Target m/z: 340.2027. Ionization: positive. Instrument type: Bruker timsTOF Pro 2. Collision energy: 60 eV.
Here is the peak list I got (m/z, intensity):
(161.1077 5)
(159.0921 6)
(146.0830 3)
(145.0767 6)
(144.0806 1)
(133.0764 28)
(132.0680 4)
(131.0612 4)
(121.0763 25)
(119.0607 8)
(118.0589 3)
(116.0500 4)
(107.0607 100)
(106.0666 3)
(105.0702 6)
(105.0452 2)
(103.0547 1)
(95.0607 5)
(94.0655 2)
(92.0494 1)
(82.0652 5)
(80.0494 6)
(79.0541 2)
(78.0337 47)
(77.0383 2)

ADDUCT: [M+H]+
FORMULA: C20H25N3O2
SMILES: Cc1ccc(C)c(OCC(=O)NC2CCN(c3ccccn3)CC2)c1
